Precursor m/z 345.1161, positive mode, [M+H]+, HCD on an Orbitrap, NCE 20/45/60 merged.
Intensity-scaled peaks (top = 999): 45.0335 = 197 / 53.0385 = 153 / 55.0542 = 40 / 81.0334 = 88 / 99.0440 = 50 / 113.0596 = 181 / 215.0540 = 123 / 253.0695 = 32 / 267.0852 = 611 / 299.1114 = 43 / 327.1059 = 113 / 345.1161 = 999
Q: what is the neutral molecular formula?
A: C14H15F3N4O3
Q: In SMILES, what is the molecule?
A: COCC1(C(=O)O)CCN(c2nccn3nc(C(F)(F)F)cc23)C1
